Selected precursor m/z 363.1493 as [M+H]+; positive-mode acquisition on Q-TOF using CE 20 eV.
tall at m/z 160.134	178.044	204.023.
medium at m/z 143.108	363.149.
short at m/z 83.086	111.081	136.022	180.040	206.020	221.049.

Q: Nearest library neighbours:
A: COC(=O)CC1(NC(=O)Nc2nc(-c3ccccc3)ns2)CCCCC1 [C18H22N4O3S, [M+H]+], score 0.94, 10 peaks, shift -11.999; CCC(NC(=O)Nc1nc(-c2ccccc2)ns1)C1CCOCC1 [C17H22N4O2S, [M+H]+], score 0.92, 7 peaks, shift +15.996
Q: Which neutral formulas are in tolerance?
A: C17H22N4O3S (+2.1 ppm), C13H26F3N2O2PS (+4.3 ppm), C11H25Cl2FN6O2 (+5.6 ppm), C12H28FN2O5PS (-5.6 ppm), C14H28F2O4S2 (+6.4 ppm); 94 CHNOPSFCl formulas within 10 ppm
Q: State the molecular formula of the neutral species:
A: C17H22N4O3S
Q: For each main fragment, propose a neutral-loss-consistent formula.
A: 204.023 C9H6N3OS+; 178.044 C8H8N3S+; 160.134 C8H18NO2+; 143.108 C8H15O2+
Q: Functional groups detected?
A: ester, methoxy, urea, benzene ring
Q: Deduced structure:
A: C(C)C(CC)(CC(=O)OC)NC(=O)Nc1nc(-c2ccccc2)ns1
